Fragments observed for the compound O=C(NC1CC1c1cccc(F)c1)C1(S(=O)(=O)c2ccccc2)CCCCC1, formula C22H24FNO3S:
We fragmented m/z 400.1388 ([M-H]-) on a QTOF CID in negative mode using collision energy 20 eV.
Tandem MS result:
+, ≤ 5 %:
336.1768, 141.0012 [C6H5O2S-]
+++, > 30 %:
226.1041 [C15H13FN-], 223.0801 [C12H15O2S-]
Ion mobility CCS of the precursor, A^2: 192.2
